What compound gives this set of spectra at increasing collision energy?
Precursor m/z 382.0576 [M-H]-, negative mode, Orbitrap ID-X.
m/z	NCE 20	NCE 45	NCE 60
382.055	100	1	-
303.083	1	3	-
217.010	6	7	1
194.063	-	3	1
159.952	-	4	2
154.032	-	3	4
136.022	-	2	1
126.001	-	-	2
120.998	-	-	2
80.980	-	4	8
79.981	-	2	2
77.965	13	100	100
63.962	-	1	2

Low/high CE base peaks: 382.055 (C12H20N3O5S3-) / 77.965 (NO2S-).
Annotate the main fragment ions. 77.965 NO2S-. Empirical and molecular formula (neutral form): C12H21N3O5S3. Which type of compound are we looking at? Thienothiazines. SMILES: CCNC1CN(CCCOC)S(=O)(=O)c2sc(S(N)(=O)=O)cc21. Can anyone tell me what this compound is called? Brinzolamide.
